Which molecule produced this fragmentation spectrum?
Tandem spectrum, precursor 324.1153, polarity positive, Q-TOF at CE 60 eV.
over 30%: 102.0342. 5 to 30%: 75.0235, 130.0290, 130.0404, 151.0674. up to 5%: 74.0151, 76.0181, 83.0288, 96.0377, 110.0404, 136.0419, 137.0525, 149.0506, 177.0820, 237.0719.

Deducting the [M+H]+ adduct from the precursor gives 324.1153 - 1.0073 = 323.1080 Da.
formula_candidates=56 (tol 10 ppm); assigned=C18H14FN3O2; error=+3.2 ppm; rdbe=13
Fragment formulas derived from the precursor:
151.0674 C8H8FN2+, loss of C10H7NO2
130.0290 C8H4NO+, loss of C10H11FN2O
110.0404 C6H5FN+, loss of C12H10N2O2
102.0342 C7H4N+, loss of C11H11FN2O2
75.0235 C6H3+, loss of C12H12FN3O2
Assign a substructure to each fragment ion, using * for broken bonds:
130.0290 *C(=O)c1cccc(C#N)c1
102.0342 *c1cccc(C#N)c1
75.0235 *c1cccc(*)c1
Formula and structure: C18H14FN3O2; c1(C#N)cccc(C(=O)N2CCC(=O)N(C)c3cc(F)ccc32)c1
